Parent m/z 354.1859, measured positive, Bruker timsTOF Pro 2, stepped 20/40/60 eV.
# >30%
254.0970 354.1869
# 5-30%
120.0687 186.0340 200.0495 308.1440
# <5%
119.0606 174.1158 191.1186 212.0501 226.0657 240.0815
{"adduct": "[M+H]+", "fragments": "308.1440 C15H22N3O2S+, 254.0970 C11H16N3O2S+, 240.0815 C10H14N3O2S+, 174.1158 C11H14N2+, 120.0687 C7H8N2+", "neutral_losses": "C2H6O (ethanol) to 308.1440", "formula": "C17H27N3O3S", "smiles": "CCOCC1CCCN(c2ccc(S(=O)(=O)NCC3CC3)cn2)C1"}
